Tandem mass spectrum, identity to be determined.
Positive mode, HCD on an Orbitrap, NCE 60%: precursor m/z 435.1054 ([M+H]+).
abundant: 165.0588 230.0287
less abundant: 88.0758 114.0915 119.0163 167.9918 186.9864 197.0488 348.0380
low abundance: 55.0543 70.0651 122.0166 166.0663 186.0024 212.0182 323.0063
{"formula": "C17H23FN2O6S2", "smiles": "c1(S(=O)(=O)C2CCS(=O)(=O)C2)ccc(F)c(C(=O)NCCN2CCOCC2)c1"}
